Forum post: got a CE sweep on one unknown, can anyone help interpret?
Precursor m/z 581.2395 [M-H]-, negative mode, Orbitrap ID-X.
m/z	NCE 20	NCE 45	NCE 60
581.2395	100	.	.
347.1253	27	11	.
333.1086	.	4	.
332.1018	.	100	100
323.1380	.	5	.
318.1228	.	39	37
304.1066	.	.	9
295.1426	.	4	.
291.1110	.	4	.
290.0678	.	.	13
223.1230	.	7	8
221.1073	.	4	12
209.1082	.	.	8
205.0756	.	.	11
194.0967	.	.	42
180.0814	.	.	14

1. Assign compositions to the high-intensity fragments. 347.1253 C17H19N2O6-, 194.0967 C14H12N-, 180.0814 C13H10N-
2. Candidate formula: C33H34N4O6
3. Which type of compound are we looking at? Pyrroloindoles
4. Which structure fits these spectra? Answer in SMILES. c12ccccc1c1c([nH]2)C(C)(C)C=CN2C(=O)C3(O)C(OC)C4(O)c5ccccc5N5C(C)(C)C(CO)C54N3C(=O)C2=C1
5. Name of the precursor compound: Okaramine D
